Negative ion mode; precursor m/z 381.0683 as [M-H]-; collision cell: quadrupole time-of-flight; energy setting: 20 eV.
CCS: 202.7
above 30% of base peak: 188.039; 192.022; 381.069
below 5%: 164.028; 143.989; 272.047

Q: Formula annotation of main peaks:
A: 192.022 C10H7ClNO-; 188.039 C7H10NO3S-; 164.028 C9H7ClN-
Q: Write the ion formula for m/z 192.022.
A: C10H7ClNO-
Q: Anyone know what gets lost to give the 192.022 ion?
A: C7H11NO3S
Q: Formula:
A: C17H19ClN2O4S
Q: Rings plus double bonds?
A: 9
Q: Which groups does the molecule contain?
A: amide, sulfonamide, benzene ring, furan, aryl chloride
Q: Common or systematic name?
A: N-[(1R,2S)-2-(3-chlorophenyl)cyclopropyl]-4-(dimethylsulfamoyl)-5-methylfuran-2-carboxamide
Q: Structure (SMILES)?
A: O=S(=O)(c1cc(C(=O)NC2CC2c2cccc(Cl)c2)oc1C)N(C)C
